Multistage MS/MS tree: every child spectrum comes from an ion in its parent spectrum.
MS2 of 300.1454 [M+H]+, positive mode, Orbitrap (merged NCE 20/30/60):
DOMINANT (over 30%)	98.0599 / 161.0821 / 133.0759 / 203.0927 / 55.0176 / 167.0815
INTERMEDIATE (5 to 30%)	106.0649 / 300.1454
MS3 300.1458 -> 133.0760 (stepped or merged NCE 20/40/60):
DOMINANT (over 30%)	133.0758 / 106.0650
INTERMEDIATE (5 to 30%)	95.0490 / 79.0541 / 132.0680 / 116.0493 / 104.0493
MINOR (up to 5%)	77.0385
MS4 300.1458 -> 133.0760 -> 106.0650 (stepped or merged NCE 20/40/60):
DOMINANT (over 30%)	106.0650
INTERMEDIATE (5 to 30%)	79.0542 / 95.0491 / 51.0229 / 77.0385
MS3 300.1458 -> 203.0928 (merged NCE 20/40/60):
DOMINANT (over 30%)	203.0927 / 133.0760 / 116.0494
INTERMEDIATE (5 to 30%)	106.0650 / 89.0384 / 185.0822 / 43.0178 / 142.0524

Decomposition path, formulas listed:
C15H18N5O2+ -(C5H7NO)-> C10H11N4O+
Question: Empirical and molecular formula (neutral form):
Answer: C15H17N5O2
Question: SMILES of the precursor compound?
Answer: O=C(CC1CCCC(=O)N1)Nc1cn(-c2ccccc2)nn1
